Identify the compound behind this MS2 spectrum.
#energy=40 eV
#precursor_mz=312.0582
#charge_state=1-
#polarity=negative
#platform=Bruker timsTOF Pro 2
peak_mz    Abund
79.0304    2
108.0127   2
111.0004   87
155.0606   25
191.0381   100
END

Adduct [M-H]- -> M = 312.0582 + 1.0073 = 313.0655 Da
With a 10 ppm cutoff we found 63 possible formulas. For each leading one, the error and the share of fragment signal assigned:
C11H10ClF2N7 +0.2 ppm, 100%
C13H16ClN3O2S +1.0 ppm, 100%
C19H8FN3O +1.1 ppm, 100%
C9H6F3N9O +2.4 ppm, 100%
C16H9F2N3O2 -2.6 ppm, 100%
Both C13H16ClN3O2S and C11H10ClF2N7 annotate the same product ions, yet the formula is C13H16ClN3O2S (+1.0 ppm, RDBE 7).
Given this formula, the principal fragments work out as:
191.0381 C10H8ClN2-, loss of C3H7NO2S
155.0606 C10H7N2-, loss of C3H8ClNO2S
111.0004 C6H4Cl-, loss of C7H11N3O2S
Hit: N-[2-(4-chlorophenyl)-2-(1H-imidazol-1-yl)ethyl]ethane-1-sulfonamide, C13H16ClN3O2S, CCS(=O)(=O)NCC(c1ccc(Cl)cc1)n1ccnc1
